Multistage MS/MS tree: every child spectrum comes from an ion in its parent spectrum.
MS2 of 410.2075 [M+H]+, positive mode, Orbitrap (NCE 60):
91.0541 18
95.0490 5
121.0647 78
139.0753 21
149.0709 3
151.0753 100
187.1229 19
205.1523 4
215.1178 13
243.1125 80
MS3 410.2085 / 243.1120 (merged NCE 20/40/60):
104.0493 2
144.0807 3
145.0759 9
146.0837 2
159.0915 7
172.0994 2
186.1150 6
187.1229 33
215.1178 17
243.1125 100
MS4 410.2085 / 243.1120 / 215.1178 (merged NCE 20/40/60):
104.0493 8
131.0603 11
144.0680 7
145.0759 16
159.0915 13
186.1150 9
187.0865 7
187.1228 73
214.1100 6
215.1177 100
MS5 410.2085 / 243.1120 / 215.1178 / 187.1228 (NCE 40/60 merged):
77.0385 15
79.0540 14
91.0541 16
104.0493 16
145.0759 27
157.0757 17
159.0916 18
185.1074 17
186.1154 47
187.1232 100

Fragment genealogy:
C23H28N3O4+, minus C9H13NO2 gives C14H15N2O2+, minus CO gives C13H15N2O+, minus CO gives C12H15N2+
1. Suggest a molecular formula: C23H27N3O4
2. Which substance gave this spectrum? N-[(2,4-DIMETHOXYPHENYL)METHYL]-5-METHYL-6-OXO-5H,6H,6AH,7H,8H,9H,10H-PYRIDO[1,2-A]QUINOXALINE-3-CARBOXAMIDE
3. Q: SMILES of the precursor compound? COc1ccc(CNC(=O)c2ccc3c(c2)N(C)C(=O)C2CCCCN32)c(OC)c1
